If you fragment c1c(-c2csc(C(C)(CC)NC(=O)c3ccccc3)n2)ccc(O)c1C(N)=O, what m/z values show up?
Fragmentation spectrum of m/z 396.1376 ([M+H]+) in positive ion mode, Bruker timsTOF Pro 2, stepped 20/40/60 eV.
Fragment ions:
- mz:105.034 ab:2
- mz:121.011 ab:8
- mz:148.022 ab:3
- mz:149.006 ab:4
- mz:202.069 ab:20
- mz:230.064 ab:33
- mz:258.060 ab:100
- mz:275.086 ab:91
- mz:396.139 ab:11
Collision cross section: 198.2
